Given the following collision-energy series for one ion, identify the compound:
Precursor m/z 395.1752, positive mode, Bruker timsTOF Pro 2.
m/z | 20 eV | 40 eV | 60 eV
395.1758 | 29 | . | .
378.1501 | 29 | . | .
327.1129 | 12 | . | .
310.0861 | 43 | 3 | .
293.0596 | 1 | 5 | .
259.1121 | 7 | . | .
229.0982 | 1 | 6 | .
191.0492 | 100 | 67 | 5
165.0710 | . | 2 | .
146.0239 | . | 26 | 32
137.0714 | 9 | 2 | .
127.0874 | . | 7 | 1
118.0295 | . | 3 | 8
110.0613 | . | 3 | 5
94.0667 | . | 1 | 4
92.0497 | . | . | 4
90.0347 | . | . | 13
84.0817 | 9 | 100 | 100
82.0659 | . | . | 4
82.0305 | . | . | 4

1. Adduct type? [M+H]+
2. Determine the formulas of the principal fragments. 378.1501 C18H24N3O4S+; 327.1129 C13H19N4O4S+; 310.0861 C13H16N3O4S+; 146.0239 C8H4NO2+; 90.0347 C6H4N+; 84.0817 C5H10N+
3. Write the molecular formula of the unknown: C18H26N4O4S
4. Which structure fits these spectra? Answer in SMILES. NC(=O)c1cccc(NC(=O)N2CCCC(S(=O)(=O)NC3CCCC3)C2)c1
